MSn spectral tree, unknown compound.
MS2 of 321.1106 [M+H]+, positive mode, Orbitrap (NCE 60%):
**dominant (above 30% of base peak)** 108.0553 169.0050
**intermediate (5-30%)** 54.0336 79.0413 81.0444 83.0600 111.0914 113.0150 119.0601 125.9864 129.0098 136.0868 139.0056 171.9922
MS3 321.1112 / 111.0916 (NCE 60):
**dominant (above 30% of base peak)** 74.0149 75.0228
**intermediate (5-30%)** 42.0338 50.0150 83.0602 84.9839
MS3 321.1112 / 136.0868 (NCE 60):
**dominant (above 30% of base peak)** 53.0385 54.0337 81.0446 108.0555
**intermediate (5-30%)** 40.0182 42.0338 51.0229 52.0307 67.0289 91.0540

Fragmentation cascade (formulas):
C15H18ClN4O2+, minus C9H7ClN2O2 gives C6H11N2+
C15H18ClN4O2+, minus C8H8ClNO2 gives C7H10N3+
Q: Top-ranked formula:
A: C15H17ClN4O2
Q: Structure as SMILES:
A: CCn1ncc(C=NNC(=O)c2cc(Cl)ccc2OC)c1C
